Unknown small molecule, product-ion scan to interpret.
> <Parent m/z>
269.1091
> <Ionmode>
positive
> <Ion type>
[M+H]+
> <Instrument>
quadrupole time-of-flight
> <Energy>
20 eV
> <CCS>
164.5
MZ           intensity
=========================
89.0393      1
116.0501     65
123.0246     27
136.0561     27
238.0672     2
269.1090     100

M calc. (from [M+H]+): 269.1091 - 1.0073 = 268.1018 Da
Formula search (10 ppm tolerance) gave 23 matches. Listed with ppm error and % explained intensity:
C13H14F2N2O2 -1.9 ppm, 100%
C16H13FN2O +2.4 ppm, 100%
C6H11F3N8O +3.8 ppm, 100%
C9H10F2N8 +8.1 ppm, 100%
Tie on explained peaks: C16H13FN2O vs C9H10F2N8. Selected C16H13FN2O at +2.4 ppm, RDBE 11.
Reading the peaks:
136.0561 C8H7FN+, loss of C8H7NO
123.0246 C7H4FO+, loss of C9H10N2
Annotation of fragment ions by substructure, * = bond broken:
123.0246 *C(=O)c1ccccc1F
The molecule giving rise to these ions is CN(Cc1cccc(C#N)c1)C(=O)c1ccccc1F (C16H13FN2O).
